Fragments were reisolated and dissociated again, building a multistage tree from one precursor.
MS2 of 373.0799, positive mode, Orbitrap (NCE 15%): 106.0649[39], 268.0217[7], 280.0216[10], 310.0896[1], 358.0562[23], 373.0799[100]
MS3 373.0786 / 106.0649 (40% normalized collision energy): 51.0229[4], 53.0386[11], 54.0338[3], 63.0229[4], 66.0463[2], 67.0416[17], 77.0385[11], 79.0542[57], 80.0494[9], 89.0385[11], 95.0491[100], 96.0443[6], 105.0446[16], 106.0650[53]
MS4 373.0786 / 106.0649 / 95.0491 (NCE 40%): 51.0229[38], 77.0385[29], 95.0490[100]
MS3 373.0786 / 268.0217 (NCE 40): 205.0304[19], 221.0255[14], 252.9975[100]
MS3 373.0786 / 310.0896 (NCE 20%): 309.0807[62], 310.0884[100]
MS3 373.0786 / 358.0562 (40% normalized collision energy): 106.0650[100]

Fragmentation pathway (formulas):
C17H17N4O2S2+, minus C10H9N3O2S2 gives C7H8N+
C17H17N4O2S2+, minus C7H7N gives C10H10N3O2S2+
C17H17N4O2S2+, minus CH3OS gives C16H14N4OS+
C17H17N4O2S2+, minus CH3 gives C16H14N4O2S2+
adduct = [M+H]+
formula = C17H16N4O2S2
class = Thienopyrroles
smiles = Cn1c2cc([S+](C)[O-])sc2c2cnn(Cc3cccc(N)c3)c(=O)c21
